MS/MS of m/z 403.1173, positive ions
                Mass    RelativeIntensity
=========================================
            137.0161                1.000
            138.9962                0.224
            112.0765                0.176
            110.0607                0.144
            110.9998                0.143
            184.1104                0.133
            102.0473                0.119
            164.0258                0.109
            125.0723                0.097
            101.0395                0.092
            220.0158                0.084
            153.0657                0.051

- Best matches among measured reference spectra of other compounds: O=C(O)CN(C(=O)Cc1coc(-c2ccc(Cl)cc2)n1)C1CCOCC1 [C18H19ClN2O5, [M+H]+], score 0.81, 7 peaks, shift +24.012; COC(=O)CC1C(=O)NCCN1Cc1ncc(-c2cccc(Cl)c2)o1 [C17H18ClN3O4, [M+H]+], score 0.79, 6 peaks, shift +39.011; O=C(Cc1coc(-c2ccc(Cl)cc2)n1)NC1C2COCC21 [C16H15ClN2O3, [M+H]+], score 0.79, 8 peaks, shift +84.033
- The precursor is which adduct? [M+H]+
- Possible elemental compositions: C19H19ClN4O4 (+1.3 ppm), C15H25F2O6PS (+5.6 ppm), C19H24F2O3S2 (-8.6 ppm); 198 CHNOPSFCl formulas within 10 ppm
- Molecular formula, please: C19H19ClN4O4
- Formula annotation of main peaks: 164.0258 C9H7ClN+; 125.0723 C6H9N2O+; 112.0765 C6H10NO+; 110.9998 C6H4Cl+; 110.0607 C6H8NO+
- Degrees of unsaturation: 12
- Compound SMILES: c1cc(Cl)ccc1-c1nc(CC(=O)N2CCC3(CC2)NC(=O)N(C)C3=O)co1
- Name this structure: 8-{2-[2-(4-chlorophenyl)-1,3-oxazol-4-yl]acetyl}-3-methyl-1,3,8-triazaspiro[4.5]decane-2,4-dione
- MS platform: Bruker timsTOF Pro 2
- Which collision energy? 60 eV
- Collision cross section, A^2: 199.5
